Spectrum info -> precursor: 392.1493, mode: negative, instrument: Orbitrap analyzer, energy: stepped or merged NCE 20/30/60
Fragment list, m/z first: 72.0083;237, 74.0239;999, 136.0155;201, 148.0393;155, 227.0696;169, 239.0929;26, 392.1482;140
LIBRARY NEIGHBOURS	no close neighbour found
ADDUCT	[M-H]-
FORMULA	C23H23NO5
DIAGNOSTIC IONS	74.0239 = glycinate
CLASS	Organic acids and derivatives > Carboxylic acids and derivatives > Amino acids, peptides, and analogues
SMILES	c1(OCc2ccccc2)ccc(C(O)C(N)C(=O)O)cc1OCc1ccccc1
